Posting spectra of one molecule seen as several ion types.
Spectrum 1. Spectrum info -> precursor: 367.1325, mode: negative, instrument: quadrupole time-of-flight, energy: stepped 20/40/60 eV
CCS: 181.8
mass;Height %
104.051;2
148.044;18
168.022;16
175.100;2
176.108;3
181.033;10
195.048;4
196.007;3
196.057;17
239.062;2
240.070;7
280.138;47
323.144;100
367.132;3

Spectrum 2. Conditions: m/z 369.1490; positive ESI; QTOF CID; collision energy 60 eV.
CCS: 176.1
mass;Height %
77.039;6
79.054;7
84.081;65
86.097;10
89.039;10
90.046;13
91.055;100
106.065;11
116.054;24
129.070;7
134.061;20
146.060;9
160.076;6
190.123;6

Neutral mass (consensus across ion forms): 368.1398 from 367.1325 as [M-H]-, 368.1417 from 369.1490 as [M+H]+
FORMULA	C17H24N2O5S
FRAGMENTS	from the [M-H]- precursor, 323.144 C16H23N2O3S-, 240.070 C11H14NO3S-, 196.057 C10H12O2S-, 181.033 C9H9O2S-, 148.044 C5H10NO2S-
SMILES	CC(C)(C(=O)O)C(=O)NCc1cccc(S(=O)(=O)N2CCCCC2)c1
